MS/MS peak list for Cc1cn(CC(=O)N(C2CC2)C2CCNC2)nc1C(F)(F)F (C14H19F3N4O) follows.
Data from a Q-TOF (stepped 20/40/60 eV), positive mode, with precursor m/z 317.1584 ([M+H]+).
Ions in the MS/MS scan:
s (over 30%): 317.1594 [C14H20F3N4O+]	163.0486 [C6H6F3N2+]. m (5 to 30%): 297.1523 [C14H19F2N4O+]	277.1465 [C14H18FN4O+]	260.1011 [C11H13F3N3O+]	257.1401 [C14H17N4O+]	143.0423. w (up to 5%): 240.0947 [C11H12F2N3O+]	116.0314	113.0519	110.0974 [C7H12N+]	82.0661 [C5H8N+].
CCS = 169.9
